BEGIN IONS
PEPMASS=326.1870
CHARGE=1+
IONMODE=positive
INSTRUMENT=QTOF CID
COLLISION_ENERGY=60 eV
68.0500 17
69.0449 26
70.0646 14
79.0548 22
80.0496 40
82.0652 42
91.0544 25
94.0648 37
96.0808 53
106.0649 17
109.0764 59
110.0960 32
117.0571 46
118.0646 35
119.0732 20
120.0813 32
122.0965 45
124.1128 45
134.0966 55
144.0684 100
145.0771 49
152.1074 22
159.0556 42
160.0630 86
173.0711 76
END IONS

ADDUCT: [M+H]+
FORMULA: C19H23N3O2
SMILES: COc1ccc(NC(=O)C2CCN(C3CC3)CC2)c2cccnc12
